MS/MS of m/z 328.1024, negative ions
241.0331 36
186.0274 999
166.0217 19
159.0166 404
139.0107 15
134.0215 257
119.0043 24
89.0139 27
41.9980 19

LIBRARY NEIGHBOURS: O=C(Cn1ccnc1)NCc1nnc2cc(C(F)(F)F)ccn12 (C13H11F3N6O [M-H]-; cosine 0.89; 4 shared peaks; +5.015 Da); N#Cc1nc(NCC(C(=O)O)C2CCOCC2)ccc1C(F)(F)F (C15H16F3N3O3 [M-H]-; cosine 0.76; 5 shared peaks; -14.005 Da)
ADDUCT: [M-H]-
NEUTRAL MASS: 329.1100
FORMULA: C13H14F3N5O2
RDBE: 8
SMILES: O=C(NCc1nnc2cc(C(F)(F)F)ccn12)N1CCOCC1
INSTRUMENT: Orbitrap ID-X
COLLISION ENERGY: NCE 60
